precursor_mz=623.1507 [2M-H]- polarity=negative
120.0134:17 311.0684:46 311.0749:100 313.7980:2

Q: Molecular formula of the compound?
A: C13H16N2O5S
Q: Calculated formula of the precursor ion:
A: C26H31N4O10S2-
Q: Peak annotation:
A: 120.0134 C3H6NO2S-
Q: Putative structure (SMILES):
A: C(=O)(O)c1ccc(CNC(=O)CN2CCCS2(=O)=O)cc1
Q: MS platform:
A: Bruker timsTOF Pro 2
Q: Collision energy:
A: 40 eV
Q: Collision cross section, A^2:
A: 235.4
